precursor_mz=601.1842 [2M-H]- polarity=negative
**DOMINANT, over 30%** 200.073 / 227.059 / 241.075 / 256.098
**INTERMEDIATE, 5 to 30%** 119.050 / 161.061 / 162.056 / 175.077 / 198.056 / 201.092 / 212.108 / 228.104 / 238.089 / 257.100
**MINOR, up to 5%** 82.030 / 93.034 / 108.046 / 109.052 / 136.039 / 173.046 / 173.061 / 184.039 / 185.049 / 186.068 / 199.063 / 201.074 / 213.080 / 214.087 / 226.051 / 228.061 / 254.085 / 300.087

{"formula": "C16H15NO5", "smiles": "Cc1oc(CNC(=O)c2ccc3c(c2)CCO3)cc1C(=O)O", "instrument": "Bruker timsTOF Pro 2", "collision_energy": "60 eV", "ccs": "242.9"}
